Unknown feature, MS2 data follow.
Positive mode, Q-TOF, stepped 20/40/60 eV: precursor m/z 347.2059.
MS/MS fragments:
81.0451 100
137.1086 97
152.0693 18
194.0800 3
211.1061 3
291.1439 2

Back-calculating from [M+H]+, 347.2059 - 1.0073 yields a neutral mass of 346.1986 Da.
Formula: C16H25F3N4O, +1.7 ppm, RDBE 5 (one of 30 candidates at 10 ppm).
The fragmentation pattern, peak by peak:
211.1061 C8H14F3N2O+, loss of C8H12N2
152.0693 C6H9F3N+, loss of C10H17N3O
81.0451 C4H5N2+, loss of C12H21F3N2O
Rough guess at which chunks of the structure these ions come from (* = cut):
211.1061 *NC1CCC(C(F)(F)F)N(C(C)=O)C1
152.0693 *C1CCC(C(F)(F)F)N(*)C1
81.0451 *Cc1cnn(*)c1
We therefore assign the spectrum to n1cc(CNC2CCC(C(F)(F)F)N(C(C)=O)C2)cn1C(C)(C)C, a compound of formula C16H25F3N4O.
